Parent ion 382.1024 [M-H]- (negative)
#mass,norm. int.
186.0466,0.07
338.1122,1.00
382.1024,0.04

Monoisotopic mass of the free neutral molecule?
383.1093
So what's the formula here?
C17H16F3N3O4
Report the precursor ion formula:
C17H15F3N3O4-
Peak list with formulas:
338.1122 C16H15F3N3O2-
Canonical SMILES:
O=C(O)c1cnn(-c2cccc(NC(=O)C3CCCOC3)c2)c1C(F)(F)F
Instrument:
Orbitrap ID-X
Collision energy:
NCE 15
